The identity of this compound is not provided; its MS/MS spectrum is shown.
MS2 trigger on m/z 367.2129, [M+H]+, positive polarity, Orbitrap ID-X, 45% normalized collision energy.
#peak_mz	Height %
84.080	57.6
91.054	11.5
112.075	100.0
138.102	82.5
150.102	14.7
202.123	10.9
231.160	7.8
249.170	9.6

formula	C21H26N4O2
smiles	c1ccccc1CC(=O)N1CCCC(C(=O)Nc2c3c(nn2C)CCC3)C1
